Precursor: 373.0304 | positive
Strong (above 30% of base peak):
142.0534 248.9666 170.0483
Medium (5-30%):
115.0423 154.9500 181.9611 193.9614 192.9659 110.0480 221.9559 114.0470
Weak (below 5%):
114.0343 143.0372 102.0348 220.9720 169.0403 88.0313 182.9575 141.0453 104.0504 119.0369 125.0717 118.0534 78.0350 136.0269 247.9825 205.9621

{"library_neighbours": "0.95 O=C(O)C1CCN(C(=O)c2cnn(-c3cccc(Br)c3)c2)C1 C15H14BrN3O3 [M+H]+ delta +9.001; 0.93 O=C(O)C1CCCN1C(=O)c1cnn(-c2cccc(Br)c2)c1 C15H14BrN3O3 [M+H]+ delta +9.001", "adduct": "[M+H]+", "formula": "C16H13BrN4O2", "groups": "amide; methoxy; benzene ring; pyridine; pyrazole; aryl bromide", "smiles": "COc1ncccc1NC(=O)c1cnn(-c2cccc(Br)c2)c1", "instrument": "Bruker timsTOF Pro 2", "collision_energy": "60 eV", "ccs": "188.7"}
